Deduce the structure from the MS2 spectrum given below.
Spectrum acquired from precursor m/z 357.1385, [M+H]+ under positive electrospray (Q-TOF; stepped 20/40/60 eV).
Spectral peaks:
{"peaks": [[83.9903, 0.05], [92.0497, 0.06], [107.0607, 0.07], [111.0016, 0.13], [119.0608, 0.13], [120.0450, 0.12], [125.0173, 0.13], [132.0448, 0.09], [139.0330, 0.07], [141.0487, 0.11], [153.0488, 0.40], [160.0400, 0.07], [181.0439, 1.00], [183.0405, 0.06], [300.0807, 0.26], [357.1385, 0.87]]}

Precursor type [M+H]+; M(neutral) = 357.1385 - 1.0073 = 356.1312 Da.
Formula: C18H20N4O2S, +1.5 ppm, RDBE 11 (one of 84 candidates at 10 ppm).
Explaining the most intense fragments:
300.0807 C15H14N3O2S+, loss of C3H7N
181.0439 C8H9N2OS+, loss of C10H12N2O
153.0488 C7H9N2S+, loss of C11H12N2O2
125.0173 C5H5N2S+, loss of C13H16N2O2
111.0016 C4H3N2S+, loss of C14H18N2O2
All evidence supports C18H20N4O2S with the connectivity O=C(CSc1nccn1C1CC1)Nc1cccc(C(=O)NC2CC2)c1.
